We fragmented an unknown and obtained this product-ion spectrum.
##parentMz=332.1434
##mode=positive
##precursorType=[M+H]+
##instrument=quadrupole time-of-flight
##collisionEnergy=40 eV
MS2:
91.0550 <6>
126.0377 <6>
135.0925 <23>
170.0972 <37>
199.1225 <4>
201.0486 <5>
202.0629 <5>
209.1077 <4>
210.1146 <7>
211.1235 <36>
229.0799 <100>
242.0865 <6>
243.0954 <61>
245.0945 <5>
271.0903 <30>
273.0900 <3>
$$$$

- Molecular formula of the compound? C17H21N3O2S
- Which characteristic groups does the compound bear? amide, thioether, benzene ring, imidazole
- What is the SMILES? CON(C)C(=O)CSc1nc2c(n1-c1ccccc1)CCCC2
